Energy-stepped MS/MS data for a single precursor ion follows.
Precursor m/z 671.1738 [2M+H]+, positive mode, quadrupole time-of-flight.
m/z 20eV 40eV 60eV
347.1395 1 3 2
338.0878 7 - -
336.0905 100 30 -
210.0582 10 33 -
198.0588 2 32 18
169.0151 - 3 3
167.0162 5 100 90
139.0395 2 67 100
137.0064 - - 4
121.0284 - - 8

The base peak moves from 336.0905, C16H18NO5S+, at the lowest energy to 139.0395, C7H7O3+, at the highest.
Fragments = 336.0905 C16H18NO5S+; 210.0582 C10H12NO2S+; 198.0588 C9H12NO2S+; 167.0162 C8H7O2S+; 139.0395 C7H7O3+
Formula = C16H17NO5S
Name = 2-methyl-5-[(N-methyl-1-{4H,6H,7H-thieno[3,2-c]pyran-2-yl}formamido)methyl]furan-3-carboxylic acid
Smiles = Cc1oc(CN(C)C(=O)c2cc3c(s2)CCOC3)cc1C(=O)O
